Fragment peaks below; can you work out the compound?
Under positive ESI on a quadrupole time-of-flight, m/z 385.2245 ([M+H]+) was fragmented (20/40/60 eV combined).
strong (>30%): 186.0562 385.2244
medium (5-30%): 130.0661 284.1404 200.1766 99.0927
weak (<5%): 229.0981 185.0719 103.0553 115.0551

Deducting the [M+H]+ adduct from the precursor gives 385.2245 - 1.0073 = 384.2172 Da.
56 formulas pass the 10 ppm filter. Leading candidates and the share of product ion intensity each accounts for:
C14H28N10OS +1.0 ppm, 85%
C21H28N4O3 +2.8 ppm, 100%
C16H29ClN8O +5.0 ppm, 98%
C16H26F2N8O -6.6 ppm, 87%
C21H28N4O3 accounts for the largest share of fragment intensity and is selected (+2.8 ppm, RDBE 10).
MS2 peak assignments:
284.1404 C16H18N3O2+, loss of C5H11NO
200.1766 C10H22N3O+, loss of C11H7NO2
186.0562 C11H8NO2+, loss of C10H21N3O
130.0661 C9H8N+, loss of C12H21N3O3
99.0927 C5H11N2+, loss of C16H18N2O3
Proposed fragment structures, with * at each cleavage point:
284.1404 *CN1CCN(C(=O)c2c(O)nc3ccccc3c2C)CC1
200.1766 *N1CCN(CC(=O)NC(C)CC)CC1
186.0562 *C(=O)c1c(O)nc2ccccc2c1C
99.0927 *CN1CCN(*)CC1
The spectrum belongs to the C21H28N4O3 compound CCC(C)NC(=O)CN1CCN(C(=O)c2c(O)nc3ccccc3c2C)CC1.
